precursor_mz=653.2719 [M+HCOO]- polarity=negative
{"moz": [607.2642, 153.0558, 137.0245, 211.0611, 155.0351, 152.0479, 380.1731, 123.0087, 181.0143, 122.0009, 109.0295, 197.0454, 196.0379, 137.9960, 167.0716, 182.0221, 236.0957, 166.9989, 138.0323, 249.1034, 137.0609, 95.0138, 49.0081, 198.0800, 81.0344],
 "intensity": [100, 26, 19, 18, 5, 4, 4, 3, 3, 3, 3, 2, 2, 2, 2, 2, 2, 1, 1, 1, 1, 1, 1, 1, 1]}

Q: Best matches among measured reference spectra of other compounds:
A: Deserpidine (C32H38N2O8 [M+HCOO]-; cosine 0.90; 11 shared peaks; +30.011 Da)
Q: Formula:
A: C33H40N2O9
Q: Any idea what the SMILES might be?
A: COC(=O)C1C2CC3c4[nH]c5cc(OC)ccc5c4CCN3CC2CC(OC(=O)c2cc(OC)c(OC)c(OC)c2)C1OC
Q: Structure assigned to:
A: reserpine
Q: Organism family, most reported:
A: Apocynaceae
Q: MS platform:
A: Orbitrap ID-X
Q: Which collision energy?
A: stepped or merged NCE 15/20/60
